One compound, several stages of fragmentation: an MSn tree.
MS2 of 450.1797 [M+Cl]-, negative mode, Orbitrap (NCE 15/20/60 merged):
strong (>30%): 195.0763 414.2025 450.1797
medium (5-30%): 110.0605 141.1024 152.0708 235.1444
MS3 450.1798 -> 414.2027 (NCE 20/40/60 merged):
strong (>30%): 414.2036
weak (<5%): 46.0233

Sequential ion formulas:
C22H29ClN3O5- -(ClH)-> C22H28N3O5-
formula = C22H29N3O5
smiles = COC(=O)c1c(C)[nH]c(C(=O)N2CCC(CC(=O)NCc3ccc(C)o3)CC2)c1C
